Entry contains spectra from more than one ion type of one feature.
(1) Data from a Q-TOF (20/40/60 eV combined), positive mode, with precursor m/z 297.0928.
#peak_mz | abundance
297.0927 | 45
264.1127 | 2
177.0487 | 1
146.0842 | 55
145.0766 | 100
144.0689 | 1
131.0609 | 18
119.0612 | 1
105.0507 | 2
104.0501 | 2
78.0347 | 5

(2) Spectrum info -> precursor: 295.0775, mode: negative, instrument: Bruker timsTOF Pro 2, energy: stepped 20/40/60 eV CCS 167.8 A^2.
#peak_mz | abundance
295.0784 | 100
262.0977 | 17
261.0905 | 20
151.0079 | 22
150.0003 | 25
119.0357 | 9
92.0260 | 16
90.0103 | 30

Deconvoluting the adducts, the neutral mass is 296.0855 from 297.0928 as [M+H]+, 296.0848 from 295.0775 as [M-H]-.
1. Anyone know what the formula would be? C14H12N6S
2. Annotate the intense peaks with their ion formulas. from the [M+H]+ precursor, 146.0842 C9H10N2+; 145.0766 C9H9N2+; 131.0609 C8H7N2+
3. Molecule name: 4-amino-2-[({2-methylimidazo[1,2-a]pyridin-3-yl}methyl)sulfanyl]pyrimidine-5-carbonitrile
4. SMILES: Cc1nc2ccccn2c1CSc1ncc(C#N)c(N)n1
